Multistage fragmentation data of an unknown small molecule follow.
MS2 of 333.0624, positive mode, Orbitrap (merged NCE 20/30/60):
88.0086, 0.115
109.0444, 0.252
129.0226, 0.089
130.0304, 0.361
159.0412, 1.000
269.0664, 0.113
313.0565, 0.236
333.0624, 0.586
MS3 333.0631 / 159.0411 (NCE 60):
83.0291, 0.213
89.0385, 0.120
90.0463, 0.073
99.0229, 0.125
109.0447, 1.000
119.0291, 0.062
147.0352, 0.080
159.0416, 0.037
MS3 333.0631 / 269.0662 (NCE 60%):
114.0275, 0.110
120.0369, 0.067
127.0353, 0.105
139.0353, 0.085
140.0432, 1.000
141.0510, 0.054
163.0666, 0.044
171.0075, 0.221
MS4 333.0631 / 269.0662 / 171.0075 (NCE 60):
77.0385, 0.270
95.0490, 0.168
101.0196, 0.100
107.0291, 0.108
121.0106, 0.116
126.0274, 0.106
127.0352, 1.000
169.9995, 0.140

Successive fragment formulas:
C12H12F3N4O2S+, minus C4H6N4O2S gives C8H6F3+
C12H12F3N4O2S+, minus CHFO2 gives C11H11F2N4S+, minus C3H6N4 gives C8H5F2S+
Question: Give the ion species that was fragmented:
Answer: [M+H]+
Question: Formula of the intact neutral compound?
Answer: C12H11F3N4O2S
Question: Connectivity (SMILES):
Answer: COC(=O)Nc1nc(SCc2cccc(C(F)(F)F)c2)n[nH]1
